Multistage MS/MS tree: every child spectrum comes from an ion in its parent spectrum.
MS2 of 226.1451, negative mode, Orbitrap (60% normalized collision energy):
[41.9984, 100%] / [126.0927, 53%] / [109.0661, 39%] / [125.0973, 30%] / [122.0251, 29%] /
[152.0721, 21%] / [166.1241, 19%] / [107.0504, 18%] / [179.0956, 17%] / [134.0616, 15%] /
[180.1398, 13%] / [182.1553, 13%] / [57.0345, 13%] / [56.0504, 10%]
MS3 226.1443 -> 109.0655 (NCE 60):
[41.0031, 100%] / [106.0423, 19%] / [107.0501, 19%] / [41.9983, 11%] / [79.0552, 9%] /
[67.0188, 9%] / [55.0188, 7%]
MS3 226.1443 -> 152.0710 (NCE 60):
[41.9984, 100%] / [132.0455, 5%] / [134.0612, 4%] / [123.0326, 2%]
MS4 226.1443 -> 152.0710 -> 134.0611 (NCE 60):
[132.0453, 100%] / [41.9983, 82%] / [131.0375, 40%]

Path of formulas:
C12H20NO3- -(C5H11NO2)-> C7H9O-
C12H20NO3- -(C4H10O)-> C8H10NO2- -(H2O)-> C8H8NO-
ADDUCT: [M-H]-
FORMULA: C12H21NO3
SMILES: CC(C)(C)NC(=O)CC1(C(=O)O)CCCC1
NAME: 1-[(tert-butylcarbamoyl)methyl]cyclopentane-1-carboxylic acid
